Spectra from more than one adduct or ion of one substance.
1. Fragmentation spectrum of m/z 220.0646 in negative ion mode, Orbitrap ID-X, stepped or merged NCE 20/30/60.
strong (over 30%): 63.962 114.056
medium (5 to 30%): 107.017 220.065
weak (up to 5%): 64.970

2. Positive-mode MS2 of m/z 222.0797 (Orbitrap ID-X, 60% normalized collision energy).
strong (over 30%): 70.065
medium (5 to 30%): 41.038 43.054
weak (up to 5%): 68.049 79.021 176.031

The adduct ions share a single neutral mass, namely 221.0719 from 220.0646 as [M-H]-, 221.0724 from 222.0797 as [M+H]+.
Elemental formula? C8H15NO4S
Top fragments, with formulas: from the [M+H]+ precursor, 70.065 C4H8N+, 43.054 C3H7+, 41.038 C3H5+
2D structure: OC(=O)C1CCCN1S(=O)(=O)CCC
